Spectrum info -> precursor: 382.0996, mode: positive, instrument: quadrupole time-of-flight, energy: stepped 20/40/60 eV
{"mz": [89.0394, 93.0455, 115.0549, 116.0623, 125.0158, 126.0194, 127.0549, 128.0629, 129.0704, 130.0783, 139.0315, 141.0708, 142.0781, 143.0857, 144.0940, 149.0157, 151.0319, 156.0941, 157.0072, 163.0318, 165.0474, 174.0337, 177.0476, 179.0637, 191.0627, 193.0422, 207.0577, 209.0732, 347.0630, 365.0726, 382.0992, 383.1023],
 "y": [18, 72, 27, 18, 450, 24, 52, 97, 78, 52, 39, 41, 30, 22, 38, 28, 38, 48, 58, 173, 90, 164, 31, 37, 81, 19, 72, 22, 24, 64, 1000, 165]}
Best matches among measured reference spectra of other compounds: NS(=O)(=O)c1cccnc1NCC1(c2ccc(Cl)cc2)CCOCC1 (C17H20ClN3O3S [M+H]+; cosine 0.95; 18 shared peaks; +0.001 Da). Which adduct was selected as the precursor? [M+H]+. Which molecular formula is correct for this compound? C17H20ClN3O3S. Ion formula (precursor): C17H21ClN3O3S+. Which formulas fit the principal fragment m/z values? 365.0726 C17H18ClN2O3S+; 207.0577 C12H12ClO+; 191.0627 C12H12Cl+; 157.0072 C5H5N2O2S+; 129.0704 C10H9+; 128.0629 C10H8+; 125.0158 C7H6Cl+; 93.0455 C5H5N2+. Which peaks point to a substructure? 125.0158 = chlorobenzyl. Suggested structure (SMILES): NS(=O)(=O)c1cccnc1NCC1(c2cccc(Cl)c2)CCOCC1.
